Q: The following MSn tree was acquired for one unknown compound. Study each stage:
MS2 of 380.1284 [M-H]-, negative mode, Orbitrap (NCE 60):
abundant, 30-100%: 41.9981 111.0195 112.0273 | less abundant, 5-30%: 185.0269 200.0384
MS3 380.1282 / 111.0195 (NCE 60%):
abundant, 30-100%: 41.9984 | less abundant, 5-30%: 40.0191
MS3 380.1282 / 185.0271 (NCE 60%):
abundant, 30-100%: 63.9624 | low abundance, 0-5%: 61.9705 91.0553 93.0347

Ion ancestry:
C17H22N3O5S-, minus C13H19NO3S gives C4H3N2O2-
C17H22N3O5S-, minus C9H13N3O2 gives C8H9O3S-
- Based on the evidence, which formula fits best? C17H23N3O5S
- Please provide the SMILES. COCc1ccccc1S(=O)(=O)N1CCC(C2(C)NC(=O)NC2=O)CC1
